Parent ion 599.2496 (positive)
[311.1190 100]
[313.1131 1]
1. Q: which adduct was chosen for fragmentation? [2M+Na]+
2. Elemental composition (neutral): C16H20N2OS
3. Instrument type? Bruker timsTOF Pro 2
4. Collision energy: 20/40/60 eV combined
5. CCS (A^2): 248.6
